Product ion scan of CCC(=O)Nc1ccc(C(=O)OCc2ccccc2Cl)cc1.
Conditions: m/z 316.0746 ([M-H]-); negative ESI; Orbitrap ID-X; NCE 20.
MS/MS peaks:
| m/z | rel. int. | ion |
|---|---|---|
| 316.0746 | 100 | C17H15ClNO3- |
| 191.0583 | 7 | C10H9NO3- |
| 162.0191 | 3 | C8H4NO3- |
| 147.0685 | 10 | C9H9NO- |
| 122.0244 | 3 |  |
